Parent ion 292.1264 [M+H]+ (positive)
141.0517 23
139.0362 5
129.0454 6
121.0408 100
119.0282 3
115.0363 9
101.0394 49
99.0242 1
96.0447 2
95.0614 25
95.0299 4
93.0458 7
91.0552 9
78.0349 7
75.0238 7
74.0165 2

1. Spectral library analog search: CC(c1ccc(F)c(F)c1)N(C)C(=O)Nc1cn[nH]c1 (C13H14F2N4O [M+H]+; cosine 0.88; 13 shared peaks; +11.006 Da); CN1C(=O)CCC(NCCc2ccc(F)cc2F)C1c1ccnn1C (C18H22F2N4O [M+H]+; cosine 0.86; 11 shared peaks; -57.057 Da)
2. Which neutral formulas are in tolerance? C15H15F2N3O (+2.8 ppm), C15H18FN3S (-4.9 ppm), C12H19F2N3OS (-8.8 ppm); 24 CHNOPSFCl formulas within 10 ppm
3. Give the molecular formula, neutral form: C15H15F2N3O
4. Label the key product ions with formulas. 141.0517 C8H7F2+; 121.0408 C6H5N2O+; 115.0363 C6H5F2+
5. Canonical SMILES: CC(c1ccc(F)c(F)c1)N(C)C(=O)Nc1ccncc1
6. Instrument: Bruker timsTOF Pro 2
7. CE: 60 eV
8. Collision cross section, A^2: 167.8
